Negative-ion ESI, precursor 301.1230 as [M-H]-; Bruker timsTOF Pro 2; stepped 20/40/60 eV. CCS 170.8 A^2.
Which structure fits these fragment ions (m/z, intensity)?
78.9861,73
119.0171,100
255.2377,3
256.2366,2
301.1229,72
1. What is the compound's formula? C13H22N2O4S
2. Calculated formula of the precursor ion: C13H21N2O4S-
3. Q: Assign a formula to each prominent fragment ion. 119.0171 C4H7O2S-, 78.9861 CH3O2S-
4. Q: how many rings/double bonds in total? 4
5. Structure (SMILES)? CS(=O)(=O)C1(C(=O)NCC2(N3CCOCC3)CC2)CC1
